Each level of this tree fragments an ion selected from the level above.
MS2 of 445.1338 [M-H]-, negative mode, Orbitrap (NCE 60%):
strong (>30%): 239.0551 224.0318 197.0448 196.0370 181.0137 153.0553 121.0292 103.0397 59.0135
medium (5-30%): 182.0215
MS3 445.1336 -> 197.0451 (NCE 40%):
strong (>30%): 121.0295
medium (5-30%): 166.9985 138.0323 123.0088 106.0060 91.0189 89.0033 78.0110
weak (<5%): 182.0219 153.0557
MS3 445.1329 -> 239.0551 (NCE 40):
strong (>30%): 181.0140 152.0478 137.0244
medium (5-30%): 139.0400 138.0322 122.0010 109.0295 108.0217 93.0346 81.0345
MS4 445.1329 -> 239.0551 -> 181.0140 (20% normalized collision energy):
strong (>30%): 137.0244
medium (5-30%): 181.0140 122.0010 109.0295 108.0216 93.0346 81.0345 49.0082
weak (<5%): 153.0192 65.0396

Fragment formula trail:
C19H25O12- -(C10H16O7)-> C9H9O5-
C19H25O12- -(C8H14O6)-> C11H11O6- -(C3H6O)-> C8H5O5-
formula	C19H26O12
smiles	COc1cc(C(=O)OCC2OC(OC(C)(C)C(=O)O)C(O)C(O)C2O)cc(OC)c1O
